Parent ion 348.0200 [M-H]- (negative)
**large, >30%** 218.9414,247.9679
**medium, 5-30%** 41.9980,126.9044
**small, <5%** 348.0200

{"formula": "C11H16IN3O2", "precursor_ion": "C11H15IN3O2-", "smiles": "CC(C)(C)OC(=O)N1CCc2nc(I)[nH]c2C1", "instrument": "Orbitrap ID-X", "collision_energy": "NCE 45%"}
